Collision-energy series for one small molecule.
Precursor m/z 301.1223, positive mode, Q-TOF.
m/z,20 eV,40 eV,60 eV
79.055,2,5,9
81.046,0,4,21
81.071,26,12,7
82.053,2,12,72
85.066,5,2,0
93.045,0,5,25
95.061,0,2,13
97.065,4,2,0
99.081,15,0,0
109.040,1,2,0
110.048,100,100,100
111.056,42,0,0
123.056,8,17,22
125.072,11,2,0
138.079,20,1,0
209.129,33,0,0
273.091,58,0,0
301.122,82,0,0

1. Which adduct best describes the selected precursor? [M+H-H2O]+
2. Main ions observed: 273.091 C14H14ClN4+, 95.061 C5H7N2+, 93.045 C5H5N2+, 82.053 C4H6N2+, 81.046 C4H5N2+
3. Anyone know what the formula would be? C16H19ClN4O
4. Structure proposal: Cc1n[nH]c(C)c1CNC(=O)N1CCc2ccc(Cl)cc2C1
5. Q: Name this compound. 7-chloro-N-[(3,5-dimethyl-1H-pyrazol-4-yl)methyl]-1,2,3,4-tetrahydroisoquinoline-2-carboxamide
